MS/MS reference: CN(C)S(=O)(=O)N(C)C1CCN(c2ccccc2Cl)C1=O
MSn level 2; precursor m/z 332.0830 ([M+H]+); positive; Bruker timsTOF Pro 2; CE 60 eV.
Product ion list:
strong (>30%): 77.0390 [C6H5+] 140.0266 [C7H7ClN+]
medium (5-30%): 68.0497 [C4H6N+] 70.0657 [C4H8N+] 105.0576 [C7H7N+] 110.9999 [C6H4Cl+] 130.0660 [C9H8N+] 138.0111 [C7H5ClN+] 154.0429 194.0369 [C10H9ClNO+]
